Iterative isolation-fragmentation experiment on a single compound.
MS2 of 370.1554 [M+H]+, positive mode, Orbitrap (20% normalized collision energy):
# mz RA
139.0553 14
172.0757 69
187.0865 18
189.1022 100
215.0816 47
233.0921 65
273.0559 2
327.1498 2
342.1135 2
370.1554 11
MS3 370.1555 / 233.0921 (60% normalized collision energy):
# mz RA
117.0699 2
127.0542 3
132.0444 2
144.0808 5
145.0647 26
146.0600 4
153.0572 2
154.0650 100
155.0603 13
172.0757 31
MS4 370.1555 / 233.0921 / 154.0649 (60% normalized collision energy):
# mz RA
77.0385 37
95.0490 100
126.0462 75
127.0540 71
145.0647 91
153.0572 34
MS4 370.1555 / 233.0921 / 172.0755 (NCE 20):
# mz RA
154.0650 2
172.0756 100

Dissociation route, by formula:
C20H21FN3O3+, minus C8H8FN gives C12H13N2O3+, minus CH5NO3 gives C11H8N+
C20H21FN3O3+, minus C8H8FN gives C12H13N2O3+, minus CH3NO2 gives C11H10NO+
Q: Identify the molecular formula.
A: C20H20FN3O3
Q: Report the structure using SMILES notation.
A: COc1cc(F)cc(CNC(=O)N2CCC3(C2)C(=O)Nc2ccccc23)c1
